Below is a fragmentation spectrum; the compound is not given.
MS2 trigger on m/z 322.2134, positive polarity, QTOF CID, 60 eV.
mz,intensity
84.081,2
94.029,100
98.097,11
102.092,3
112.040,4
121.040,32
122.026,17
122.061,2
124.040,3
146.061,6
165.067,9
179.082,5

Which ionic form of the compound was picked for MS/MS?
[M+H]+
So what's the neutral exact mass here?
321.2052
Deduce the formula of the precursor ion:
C17H28N3O3+
Assign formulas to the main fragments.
179.082 C9H11N2O2+; 165.067 C8H9N2O2+; 146.061 C9H8NO+; 122.026 C6H4NO2+; 121.040 C6H5N2O+; 98.097 C6H12N+; 94.029 C5H4NO+
Peak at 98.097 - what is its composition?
C6H12N+
Name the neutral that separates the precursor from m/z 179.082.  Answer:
C8H17NO
Formula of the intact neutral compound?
C17H27N3O3
Determine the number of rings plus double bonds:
6
Present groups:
amide; alcohol; tertiary amine; pyridine; piperazine
Putative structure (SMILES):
CC(C)Oc1cccnc1C(=O)N1CC(C)N(CCO)C(C)C1
Compound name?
2-[(2R,6S)-2,6-dimethyl-4-[3-(propan-2-yloxy)pyridine-2-carbonyl]piperazin-1-yl]ethan-1-ol
